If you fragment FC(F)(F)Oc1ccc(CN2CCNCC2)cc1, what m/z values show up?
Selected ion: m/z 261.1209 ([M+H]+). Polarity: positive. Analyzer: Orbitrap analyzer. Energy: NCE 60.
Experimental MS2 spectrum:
s [above 30% of base peak]	175.0365 [C8H6F3O+]
m [5-30%]	68.9943 [CF3+] 109.0445
w [below 5%]	56.0492 [C3H6N+] 85.0757 [C4H9N2+]
